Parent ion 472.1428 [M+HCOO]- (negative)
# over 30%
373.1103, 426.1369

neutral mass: 427.1445
formula: C24H18FN5O2
neutral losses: CH2O2 (formic acid from the adduct) to 426.1369
smiles: N#CCCn1cc(C(=O)Nc2ccc(F)c(C(N)=O)c2)c(-c2cccc3ccccc23)n1
instrument: Orbitrap ID-X
collision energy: 20% (normalized)
